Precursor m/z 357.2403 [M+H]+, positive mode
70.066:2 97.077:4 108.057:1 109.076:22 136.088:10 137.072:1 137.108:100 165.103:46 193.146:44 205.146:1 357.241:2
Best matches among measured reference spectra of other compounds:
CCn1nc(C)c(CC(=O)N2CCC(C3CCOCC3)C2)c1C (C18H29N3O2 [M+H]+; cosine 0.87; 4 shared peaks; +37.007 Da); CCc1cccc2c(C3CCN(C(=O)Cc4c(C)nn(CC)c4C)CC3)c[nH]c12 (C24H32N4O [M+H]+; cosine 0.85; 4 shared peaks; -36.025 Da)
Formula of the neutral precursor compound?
C19H28N6O
Major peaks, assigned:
193.146 C10H17N4+; 165.103 C9H13N2O+; 137.108 C8H13N2+; 136.088 C7H10N3+; 109.076 C6H9N2+
Which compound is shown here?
2-(1-ethyl-3,5-dimethyl-1H-pyrazol-4-yl)-N-[5-(4-methylpiperazin-1-yl)pyridin-2-yl]acetamide
2D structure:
C(C(=O)Nc1ccc(N2CCN(C)CC2)cn1)c1c(C)nn(CC)c1C
MS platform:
Bruker timsTOF Pro 2
CE:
40 eV
Collision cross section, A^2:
197.1
